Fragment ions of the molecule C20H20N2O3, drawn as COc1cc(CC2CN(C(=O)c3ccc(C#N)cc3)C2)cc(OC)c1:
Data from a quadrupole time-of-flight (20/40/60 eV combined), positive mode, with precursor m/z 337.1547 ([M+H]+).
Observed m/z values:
<pre>
91.055  38
102.035  447
115.055  39
116.063  25
117.071  42
121.066  66
130.031  1000
133.066  49
144.058  38
145.066  68
151.077  30
159.081  68
160.089  100
161.061  130
175.076  34
176.084  113
177.092  189
191.108  551
319.145  41
337.156  131
</pre>
